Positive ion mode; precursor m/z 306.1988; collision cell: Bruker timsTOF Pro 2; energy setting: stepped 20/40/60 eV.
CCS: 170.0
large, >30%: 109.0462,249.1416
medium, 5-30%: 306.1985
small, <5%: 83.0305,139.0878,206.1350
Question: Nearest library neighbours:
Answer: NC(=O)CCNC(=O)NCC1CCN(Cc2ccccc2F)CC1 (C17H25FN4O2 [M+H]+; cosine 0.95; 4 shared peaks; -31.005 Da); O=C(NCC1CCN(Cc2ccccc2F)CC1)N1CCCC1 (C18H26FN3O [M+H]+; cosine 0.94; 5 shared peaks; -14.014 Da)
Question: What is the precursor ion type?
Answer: [M+H]+
Question: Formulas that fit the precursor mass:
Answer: C17H24FN3O (+3.9 ppm), C10H21F2N9 (+8.9 ppm), C12H27N5O2S (+9.8 ppm); 14 CHNOPSFCl formulas within 10 ppm
Question: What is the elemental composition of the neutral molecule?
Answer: C17H24FN3O
Question: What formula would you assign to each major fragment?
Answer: 249.1416 C14H18FN2O+; 109.0462 C7H6F+
Question: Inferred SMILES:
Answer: O=C(NCC1CCN(Cc2ccccc2F)CC1)N1CCC1
Question: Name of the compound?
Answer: N-({1-[(2-fluorophenyl)methyl]piperidin-4-yl}methyl)azetidine-1-carboxamide
